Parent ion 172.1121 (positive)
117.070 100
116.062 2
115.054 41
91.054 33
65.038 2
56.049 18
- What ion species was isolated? [M+H]+
- Neutral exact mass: 171.1048
- Composition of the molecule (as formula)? C12H13N
- Label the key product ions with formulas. 117.070 C9H9+, 115.054 C9H7+, 91.054 C7H7+, 56.049 C3H6N+
- Which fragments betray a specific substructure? 91.054 = benzyl/tropylium
- Chemical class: Benzenoids > Indanes
- Title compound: rasagiline
- 2D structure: C#CCNC1CCc2ccccc21
- Instrument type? Orbitrap ID-X
- Which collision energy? merged NCE 15/20/60
